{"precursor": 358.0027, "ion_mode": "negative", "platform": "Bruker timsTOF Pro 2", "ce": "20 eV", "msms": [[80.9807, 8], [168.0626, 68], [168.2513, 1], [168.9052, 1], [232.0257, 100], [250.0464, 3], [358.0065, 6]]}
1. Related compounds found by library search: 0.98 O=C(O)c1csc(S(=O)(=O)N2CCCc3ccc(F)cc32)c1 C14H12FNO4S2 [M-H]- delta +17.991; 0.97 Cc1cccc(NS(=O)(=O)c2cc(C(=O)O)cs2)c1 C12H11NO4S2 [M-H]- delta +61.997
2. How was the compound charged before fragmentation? [M-H]-
3. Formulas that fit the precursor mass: C14H11F2NO4S2 (+0.6 ppm), C14H3F2N5O5 (-0.7 ppm), C9H15Cl2F3NO4P (+8.9 ppm); 131 CHNOPSFCl formulas within 10 ppm
4. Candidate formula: C14H11F2NO4S2
5. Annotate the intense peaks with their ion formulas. 168.0626 C9H8F2N-, 80.9807 C4HS-
6. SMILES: O=C(O)c1csc(S(=O)(=O)N2CCCc3cc(F)c(F)cc32)c1
